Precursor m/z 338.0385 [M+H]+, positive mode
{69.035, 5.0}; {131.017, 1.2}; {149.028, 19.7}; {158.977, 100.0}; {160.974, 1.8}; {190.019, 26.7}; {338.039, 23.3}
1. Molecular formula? C13H17Cl2NO3S
2. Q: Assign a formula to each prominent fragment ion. 190.019 C8H10Cl2N+; 158.977 C7H5Cl2+; 149.028 C5H9O3S+; 69.035 C4H5O+
3. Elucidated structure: CC(CS(C)(=O)=O)C(=O)N(C)Cc1cccc(Cl)c1Cl
4. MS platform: Bruker timsTOF Pro 2
5. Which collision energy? 20 eV
6. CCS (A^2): 169.9
